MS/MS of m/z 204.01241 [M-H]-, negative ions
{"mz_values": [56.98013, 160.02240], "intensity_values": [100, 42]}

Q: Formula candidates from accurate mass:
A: C10H7NO2S (-0.3 ppm), C8HF2N5 (-1.5 ppm), C5H8ClN5S (+3.9 ppm), C5H10F3NS2 (-4.8 ppm), C7H5F2NO4 (+5.0 ppm); 6 CHNOPSFCl formulas within 5 ppm
Q: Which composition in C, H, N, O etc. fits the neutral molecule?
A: C10H7NO2S
Q: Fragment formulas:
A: 160.02240 C9H6NS-
Q: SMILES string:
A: O=C(O)c1cc(-c2ccccc2)ns1
Q: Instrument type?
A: Orbitrap ID-X, MSn scans merged into one pseudo-MS2
Q: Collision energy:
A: merged NCE 15/20/40/60
